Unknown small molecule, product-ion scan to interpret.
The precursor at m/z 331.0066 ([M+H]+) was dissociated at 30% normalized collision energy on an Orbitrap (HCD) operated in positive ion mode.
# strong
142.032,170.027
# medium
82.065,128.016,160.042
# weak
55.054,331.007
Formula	C13H12Cl2N2O2S
Smiles	Cc1nc(SCC(=O)Nc2ccc(Cl)cc2Cl)oc1C
